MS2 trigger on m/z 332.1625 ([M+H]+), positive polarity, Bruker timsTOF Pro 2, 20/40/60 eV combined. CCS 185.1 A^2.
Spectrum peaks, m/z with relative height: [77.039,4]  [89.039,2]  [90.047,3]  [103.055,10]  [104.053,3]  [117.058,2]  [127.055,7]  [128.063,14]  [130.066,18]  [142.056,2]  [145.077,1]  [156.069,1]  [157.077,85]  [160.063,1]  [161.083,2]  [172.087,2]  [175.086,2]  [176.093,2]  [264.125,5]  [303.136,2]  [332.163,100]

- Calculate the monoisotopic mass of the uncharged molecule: 331.1545
- Precursor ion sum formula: C18H18N7+
- Determine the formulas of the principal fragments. 264.125 C15H14N5+, 157.077 C10H9N2+, 90.047 C7H6+, 77.039 C6H5+
- Any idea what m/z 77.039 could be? C6H5+
- Precursor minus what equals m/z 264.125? C3H4N2
- Notable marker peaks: 77.039 = phenyl
- Formula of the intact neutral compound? C18H17N7
- Determine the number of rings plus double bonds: 14
- Contained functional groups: aniline nitrogen; benzene ring; pyrazole
- Structure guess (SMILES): c1cnn(-c2ccc(CNc3ccc4nnc(C5CC5)n4n3)cc2)c1
- Which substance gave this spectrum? 3-cyclopropyl-N-{[4-(1H-pyrazol-1-yl)phenyl]methyl}-[1,2,4]triazolo[4,3-b]pyridazin-6-amine
